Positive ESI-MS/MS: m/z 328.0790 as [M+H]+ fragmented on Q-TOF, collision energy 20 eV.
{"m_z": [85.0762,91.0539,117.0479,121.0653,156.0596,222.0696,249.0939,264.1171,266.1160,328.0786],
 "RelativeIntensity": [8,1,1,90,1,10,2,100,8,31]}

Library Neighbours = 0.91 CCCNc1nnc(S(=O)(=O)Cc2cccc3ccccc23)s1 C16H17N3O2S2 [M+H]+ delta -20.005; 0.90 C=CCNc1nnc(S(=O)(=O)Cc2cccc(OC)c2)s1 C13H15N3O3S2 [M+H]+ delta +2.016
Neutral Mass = 327.0711
Formula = C13H17N3O3S2
Smiles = CCCNc1nnc(S(=O)(=O)Cc2cccc(OC)c2)s1
